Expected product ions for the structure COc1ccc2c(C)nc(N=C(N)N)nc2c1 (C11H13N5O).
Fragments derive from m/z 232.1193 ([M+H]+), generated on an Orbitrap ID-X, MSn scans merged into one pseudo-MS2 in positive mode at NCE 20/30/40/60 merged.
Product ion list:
tall, 30-100%	130.0524, 173.0709, 190.0974, 191.0814, 215.0928
medium, 5-30%	103.0415, 146.0599, 147.0789, 148.0630, 158.0473, 174.0550, 232.1194
short, 0-5%	91.0541, 172.0744, 175.0740
